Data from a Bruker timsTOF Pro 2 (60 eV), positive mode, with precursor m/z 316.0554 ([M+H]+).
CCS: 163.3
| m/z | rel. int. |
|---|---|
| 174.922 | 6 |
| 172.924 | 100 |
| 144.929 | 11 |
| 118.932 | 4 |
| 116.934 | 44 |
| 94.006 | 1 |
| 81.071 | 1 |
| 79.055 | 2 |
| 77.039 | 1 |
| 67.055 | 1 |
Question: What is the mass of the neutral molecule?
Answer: 315.0470
Question: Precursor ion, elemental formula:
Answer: C13H19BrNO3+
Question: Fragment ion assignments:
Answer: 172.924 C5H2BrO2+; 144.929 C4H2BrO+; 116.934 C3H2Br+
Question: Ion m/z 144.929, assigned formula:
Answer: C4H2BrO+
Question: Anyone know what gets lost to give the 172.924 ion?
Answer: C8H17NO
Question: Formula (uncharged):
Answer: C13H18BrNO3
Question: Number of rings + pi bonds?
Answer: 5
Question: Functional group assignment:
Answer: amide, alcohol, furan, aryl bromide
Question: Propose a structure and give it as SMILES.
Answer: O=C(c1cc(Br)co1)N1CCCC(CCO)CC1
